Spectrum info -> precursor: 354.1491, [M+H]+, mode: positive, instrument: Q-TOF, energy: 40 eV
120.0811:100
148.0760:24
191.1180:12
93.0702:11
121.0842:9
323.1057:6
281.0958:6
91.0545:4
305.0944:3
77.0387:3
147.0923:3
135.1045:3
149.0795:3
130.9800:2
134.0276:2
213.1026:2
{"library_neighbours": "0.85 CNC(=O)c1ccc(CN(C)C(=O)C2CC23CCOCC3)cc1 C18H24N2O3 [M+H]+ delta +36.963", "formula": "C16H23N3O4S", "rdbe": "7", "groups": "amide, sulfone, pyridine", "smiles": "CNC(=O)CC1CS(=O)(=O)CCN1C(=O)c1ccc(C(C)C)cn1"}
